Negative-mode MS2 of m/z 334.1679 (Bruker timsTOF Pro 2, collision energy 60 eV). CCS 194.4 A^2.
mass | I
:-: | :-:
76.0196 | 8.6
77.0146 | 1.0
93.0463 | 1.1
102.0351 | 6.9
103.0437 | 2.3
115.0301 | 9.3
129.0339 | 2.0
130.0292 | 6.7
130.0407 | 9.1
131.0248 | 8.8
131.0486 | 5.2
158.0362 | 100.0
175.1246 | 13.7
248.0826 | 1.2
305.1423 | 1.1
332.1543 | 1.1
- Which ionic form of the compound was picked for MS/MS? [M-H]-
- What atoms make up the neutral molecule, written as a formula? C19H21N5O
- Structural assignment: CC1CCN(c2ccc(C(=O)Nc3ccc4[nH]ncc4c3)cn2)CC1
